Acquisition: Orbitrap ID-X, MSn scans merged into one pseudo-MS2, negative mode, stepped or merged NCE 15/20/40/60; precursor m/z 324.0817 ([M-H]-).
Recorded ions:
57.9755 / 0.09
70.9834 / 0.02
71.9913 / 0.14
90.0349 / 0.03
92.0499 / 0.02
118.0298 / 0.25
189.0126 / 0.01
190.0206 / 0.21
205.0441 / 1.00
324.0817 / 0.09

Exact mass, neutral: 325.0885. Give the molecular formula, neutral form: C17H15N3O2S. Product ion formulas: 205.0441 C10H9N2OS-; 190.0206 C9H6N2OS-; 118.0298 C7H4NO-. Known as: 1-(4-(4-methoxyphenyl)thiazol-2-yl)-3-phenylurea. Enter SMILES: COc1ccc(-c2csc(NC(=O)Nc3ccccc3)n2)cc1.
